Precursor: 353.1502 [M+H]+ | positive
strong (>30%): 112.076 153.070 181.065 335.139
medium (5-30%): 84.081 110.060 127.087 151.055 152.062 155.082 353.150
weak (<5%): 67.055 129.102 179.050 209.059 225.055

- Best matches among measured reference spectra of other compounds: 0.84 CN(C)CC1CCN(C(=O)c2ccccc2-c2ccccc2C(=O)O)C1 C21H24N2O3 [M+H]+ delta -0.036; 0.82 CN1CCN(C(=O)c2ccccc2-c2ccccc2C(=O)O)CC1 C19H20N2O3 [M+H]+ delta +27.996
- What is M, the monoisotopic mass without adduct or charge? 352.1423
- Molecular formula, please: C20H20N2O4
- Notes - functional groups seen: carboxylic acid; amide; benzene ring; piperidine
- SMILES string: NC(=O)C1CCN(C(=O)c2ccccc2-c2ccccc2C(=O)O)CC1
- MS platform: Bruker timsTOF Pro 2
- Energy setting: 20/40/60 eV combined
- Collision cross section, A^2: 178.8
